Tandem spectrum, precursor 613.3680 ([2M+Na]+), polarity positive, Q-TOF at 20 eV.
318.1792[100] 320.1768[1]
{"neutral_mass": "295.1896", "formula": "C15H25N3O3", "fragments": "318.1792 C15H25N3NaO3+", "rdbe": "5"}
